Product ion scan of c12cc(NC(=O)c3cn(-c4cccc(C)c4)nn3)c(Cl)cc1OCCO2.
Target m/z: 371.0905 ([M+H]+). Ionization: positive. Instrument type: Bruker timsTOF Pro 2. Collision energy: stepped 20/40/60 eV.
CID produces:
184.0172 999
308.1159 653
307.1086 525
315.0903 382
251.0826 329
252.0901 270
130.0663 220
279.0768 181
158.0612 163
202.0508 145
223.0874 130
195.0932 121
